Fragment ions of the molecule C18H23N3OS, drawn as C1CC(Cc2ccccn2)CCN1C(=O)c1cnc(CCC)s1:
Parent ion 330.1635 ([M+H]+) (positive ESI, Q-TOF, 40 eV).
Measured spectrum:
83.991 3 C3H2NS+
126.038 100 C6H8NS+
154.032 52 C7H8NOS+
160.113 5 C11H14N+
203.118 2 C12H15N2O+
CCS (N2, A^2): 181.2
